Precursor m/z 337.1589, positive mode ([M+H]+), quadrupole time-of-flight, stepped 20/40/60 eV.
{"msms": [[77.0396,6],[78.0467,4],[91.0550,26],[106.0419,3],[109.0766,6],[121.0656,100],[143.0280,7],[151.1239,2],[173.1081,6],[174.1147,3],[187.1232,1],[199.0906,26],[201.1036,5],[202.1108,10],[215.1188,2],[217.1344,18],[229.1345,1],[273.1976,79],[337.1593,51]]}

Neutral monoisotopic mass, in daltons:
336.1508
Which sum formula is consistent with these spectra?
C17H24N2O3S
Annotated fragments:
199.0906 C9H15N2OS+, 121.0656 C8H9O+, 91.0550 C7H7+
Ring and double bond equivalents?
7
Output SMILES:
CCCCn1c(S(=O)(=O)Cc2cccc(OC)c2)nc(C)c1C
